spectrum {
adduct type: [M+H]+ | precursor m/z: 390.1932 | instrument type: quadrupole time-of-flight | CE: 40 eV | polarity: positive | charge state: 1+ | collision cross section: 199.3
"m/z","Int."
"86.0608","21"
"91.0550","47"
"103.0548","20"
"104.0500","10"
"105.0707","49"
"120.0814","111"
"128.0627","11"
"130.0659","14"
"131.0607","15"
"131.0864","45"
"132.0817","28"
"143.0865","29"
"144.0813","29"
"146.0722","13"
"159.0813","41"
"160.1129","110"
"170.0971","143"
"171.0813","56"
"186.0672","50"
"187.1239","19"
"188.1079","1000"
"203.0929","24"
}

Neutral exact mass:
389.1852
PRECURSOR_FORMULA:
C22H24N5O2+
Which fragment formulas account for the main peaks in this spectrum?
188.1079 C12H14NO+; 186.0672 C10H8N3O+; 171.0813 C12H11O+; 170.0971 C12H12N+; 160.1129 C11H14N+; 120.0814 C8H10N+; 105.0707 C8H9+; 91.0550 C7H7+
What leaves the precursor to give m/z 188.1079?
C10H10N4O
What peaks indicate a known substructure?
91.0550 = benzyl/tropylium
Write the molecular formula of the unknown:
C22H23N5O2
What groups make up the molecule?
amide; lactam; benzene ring
Output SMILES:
O=C(Cn1cnc(-c2ccccc2)n1)NC(CN1CCCC1=O)c1ccccc1
Known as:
N-[2-(2-oxopyrrolidin-1-yl)-1-phenylethyl]-2-(3-phenyl-1H-1,2,4-triazol-1-yl)acetamide
